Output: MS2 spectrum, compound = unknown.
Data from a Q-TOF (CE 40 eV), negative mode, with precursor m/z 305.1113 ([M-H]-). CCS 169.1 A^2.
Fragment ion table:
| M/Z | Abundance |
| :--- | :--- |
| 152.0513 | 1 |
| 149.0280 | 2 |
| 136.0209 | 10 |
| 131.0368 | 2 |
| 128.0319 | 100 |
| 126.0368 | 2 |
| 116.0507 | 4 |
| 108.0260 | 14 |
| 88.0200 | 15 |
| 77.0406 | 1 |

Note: [M-H]- assumed; M = 305.1113 + 1.0073 = 306.1186 Da.
Mass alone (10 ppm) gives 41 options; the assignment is C16H16F2N2O2, error +1.9 ppm, RDBE 9.
Taking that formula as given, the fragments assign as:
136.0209 C7H3FNO-, loss of C9H12FNO
128.0319 C6H4F2N-, loss of C10H11NO2
116.0507 C8H6N-, loss of C8H9F2NO2
108.0260 C6H3FN-, loss of C10H12FNO2
Possible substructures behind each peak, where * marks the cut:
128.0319 *Nc1ccc(F)cc1F
This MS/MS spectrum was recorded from c1cccc(N(CCO)CC(=O)Nc2ccc(F)cc2F)c1, which has the formula C16H16F2N2O2.
